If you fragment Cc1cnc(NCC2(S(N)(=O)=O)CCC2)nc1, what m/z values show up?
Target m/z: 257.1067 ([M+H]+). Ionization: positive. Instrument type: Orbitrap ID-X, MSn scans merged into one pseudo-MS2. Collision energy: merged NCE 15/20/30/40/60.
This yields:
257.107	69	C10H17N4O2S+
176.118	100	C10H14N3+
148.087	12	C8H10N3+
134.071	11	C7H8N3+
122.071	8	C6H8N3+
111.055	16
110.071	45	C5H8N3+
79.021	5
67.054	13	C5H7+
61.011	8
